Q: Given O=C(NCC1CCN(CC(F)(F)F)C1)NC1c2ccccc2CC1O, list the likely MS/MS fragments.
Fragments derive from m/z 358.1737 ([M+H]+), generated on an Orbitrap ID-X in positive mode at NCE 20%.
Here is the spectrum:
strong (>30%): 133.065 150.091 209.090
medium (5-30%): 183.111 226.117 358.174
